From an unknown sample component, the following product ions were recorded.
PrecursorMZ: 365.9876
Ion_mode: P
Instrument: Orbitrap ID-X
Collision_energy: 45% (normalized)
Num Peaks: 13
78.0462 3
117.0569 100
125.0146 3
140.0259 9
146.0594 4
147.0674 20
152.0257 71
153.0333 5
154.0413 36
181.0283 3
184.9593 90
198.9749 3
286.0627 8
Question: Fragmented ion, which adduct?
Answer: [M+H]+
Question: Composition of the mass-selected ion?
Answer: C16H14BrClNO2+
Question: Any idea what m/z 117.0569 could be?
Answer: C8H7N+
Question: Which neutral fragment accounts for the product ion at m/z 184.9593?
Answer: C9H8ClNO
Question: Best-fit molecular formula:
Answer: C16H13BrClNO2
Question: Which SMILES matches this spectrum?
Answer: Cc1cccc(Cl)c1N1Cc2cc(Br)ccc2OCC1=O
